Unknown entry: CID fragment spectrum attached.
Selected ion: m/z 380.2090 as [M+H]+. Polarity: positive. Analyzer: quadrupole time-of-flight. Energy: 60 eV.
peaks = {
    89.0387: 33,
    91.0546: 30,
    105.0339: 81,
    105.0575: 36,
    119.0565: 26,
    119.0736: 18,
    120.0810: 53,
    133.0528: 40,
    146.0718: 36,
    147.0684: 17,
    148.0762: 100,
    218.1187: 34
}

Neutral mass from [M+H]+: 380.2090 - 1.0073 = 379.2017 Da.
43 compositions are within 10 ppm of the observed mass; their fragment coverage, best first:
C18H26FN5O3 -0.6 ppm, 100%
C21H25N5O2 +2.4 ppm, 100%
C18H29N5O2S -6.5 ppm, 100%
Candidate C21H25N5O2 preferred (+2.4 ppm, RDBE 12); candidates such as C18H26FN5O3 achieve the same coverage only with more heteroatom kinds.
Given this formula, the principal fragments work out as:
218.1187 C13H16NO2+, loss of C8H10N4
148.0762 C9H10NO+, loss of C12H16N4O
146.0718 C8H8N3+, loss of C13H18N2O2
120.0810 C8H10N+, loss of C13H16N4O2
105.0575 C7H7N+, loss of C14H19N4O2
105.0339 C7H5O+, loss of C14H21N5O; benzoyl
89.0387 C7H5+, loss of C14H21N5O2
Everything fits Cc1[nH]c2ncnc(NC(=O)c3ccc(CN(C)C(=O)C(C)C)cc3)c2c1C, a C21H25N5O2 molecule.
